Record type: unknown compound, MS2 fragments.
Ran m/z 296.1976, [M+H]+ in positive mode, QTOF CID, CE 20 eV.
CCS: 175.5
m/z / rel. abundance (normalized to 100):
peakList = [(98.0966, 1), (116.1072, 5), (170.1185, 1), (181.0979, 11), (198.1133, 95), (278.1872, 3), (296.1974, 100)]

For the [M+H]+ case the neutral comes to 296.1976 - 1.0073 = 295.1903 Da.
14 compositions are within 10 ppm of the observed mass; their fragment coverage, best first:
C8H25N9OS +0.2 ppm, 100%
C15H25N3O3 +2.5 ppm, 100%
C8H22FN9O2 +7.7 ppm, 100%
Parsimony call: C15H25N3O3 (+2.5 ppm, RDBE 5) beats C8H25N9OS, which covers the fragments equally but needs more heteroatom kinds.
The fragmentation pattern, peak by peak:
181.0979 C9H13N2O2+, loss of C6H13NO
116.1072 C6H14NO+, loss of C9H12N2O2
Annotation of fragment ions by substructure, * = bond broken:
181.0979 *C(=O)CCc1nc(C(C)(C)C)no1
116.1072 *N1CC(C)OC(C)C1
Final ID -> CC1CN(C(=O)CCc2nc(C(C)(C)C)no2)CC(C)O1 | C15H25N3O3
